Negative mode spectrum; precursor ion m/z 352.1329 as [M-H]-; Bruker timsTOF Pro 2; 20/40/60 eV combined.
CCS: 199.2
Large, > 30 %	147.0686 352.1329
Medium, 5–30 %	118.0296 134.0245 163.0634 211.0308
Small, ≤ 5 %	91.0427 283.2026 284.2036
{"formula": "C16H23N3O4S", "smiles": "CCC(=O)Nc1ccc(S(=O)(=O)N2CCN(C)C(=O)C2(C)C)cc1"}
